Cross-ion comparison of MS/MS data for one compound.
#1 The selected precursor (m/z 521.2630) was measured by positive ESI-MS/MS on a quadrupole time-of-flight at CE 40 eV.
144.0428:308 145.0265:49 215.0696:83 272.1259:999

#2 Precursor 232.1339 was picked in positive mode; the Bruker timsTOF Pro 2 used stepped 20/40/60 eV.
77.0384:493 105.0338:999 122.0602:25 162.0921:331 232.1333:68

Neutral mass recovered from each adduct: 249.1369 from 521.2630 as [2M+Na]+; 249.1372 from 232.1339 as [M+H-H2O]+.
1. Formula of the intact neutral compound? C14H19NO3
2. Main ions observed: from the [2M+Na]+ precursor, 272.1259 C14H19NNaO3+; 215.0696 C13H11O3+; 144.0428 C7H7NNaO+
3. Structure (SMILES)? CC(C)(NC(=O)c1ccccc1)C(C)(C)C(=O)O
